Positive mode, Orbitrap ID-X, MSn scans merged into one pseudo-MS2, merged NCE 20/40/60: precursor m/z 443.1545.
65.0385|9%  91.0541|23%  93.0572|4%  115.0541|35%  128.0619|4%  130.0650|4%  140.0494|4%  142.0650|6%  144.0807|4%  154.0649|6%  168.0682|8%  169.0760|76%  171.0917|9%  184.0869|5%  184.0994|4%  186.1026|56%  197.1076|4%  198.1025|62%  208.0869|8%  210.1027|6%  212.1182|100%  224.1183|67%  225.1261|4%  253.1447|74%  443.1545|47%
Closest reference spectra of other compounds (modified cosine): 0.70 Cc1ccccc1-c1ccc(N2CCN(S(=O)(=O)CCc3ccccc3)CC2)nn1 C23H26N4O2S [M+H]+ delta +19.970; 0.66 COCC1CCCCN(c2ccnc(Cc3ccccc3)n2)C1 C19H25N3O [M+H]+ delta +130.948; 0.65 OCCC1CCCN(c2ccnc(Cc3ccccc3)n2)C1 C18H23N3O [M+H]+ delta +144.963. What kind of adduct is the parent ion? [M+H]+. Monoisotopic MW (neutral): 442.1475. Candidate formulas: C22H23FN4O3S (-0.6 ppm), C18H29Cl2F5O2 (+1.7 ppm), C16H25ClF6N2O3 (+3.2 ppm), C15H28FN4O6PS (+4.8 ppm); 122 CHNOPSFCl formulas within 5 ppm. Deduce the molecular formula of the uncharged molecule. C22H23FN4O3S. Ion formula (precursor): C22H24FN4O3S+. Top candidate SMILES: COc1ccc(F)cc1S(=O)(=O)N1CCN(c2ccc(-c3ccccc3C)nn2)CC1.
